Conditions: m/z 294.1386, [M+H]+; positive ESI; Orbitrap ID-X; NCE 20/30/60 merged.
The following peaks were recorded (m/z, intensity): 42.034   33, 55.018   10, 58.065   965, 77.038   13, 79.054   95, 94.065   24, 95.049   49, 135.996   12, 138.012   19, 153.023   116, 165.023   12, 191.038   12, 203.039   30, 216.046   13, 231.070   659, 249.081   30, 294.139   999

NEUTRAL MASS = 293.1310
PRECURSOR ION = C13H20N5OS+
FRAGMENTS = 231.070 C11H11N4S+; 203.039 C9H7N4S+; 153.023 C5H5N4S+; 95.049 C6H7O+; 79.054 C6H7+; 58.065 C3H8N+; 42.034 C2H4N+
DIAGNOSTIC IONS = 58.065 = dimethyliminium
FORMULA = C13H19N5OS
RDBE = 7
GROUPS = alcohol; tertiary amine; aniline nitrogen; piperidine; thiazole; pyrimidine
SMILES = CN(C)CC1(O)CCCN(c2ncnc3scnc23)C1
NAME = 3-[(dimethylamino)methyl]-1-{[1,3]thiazolo[5,4-d]pyrimidin-7-yl}piperidin-3-ol
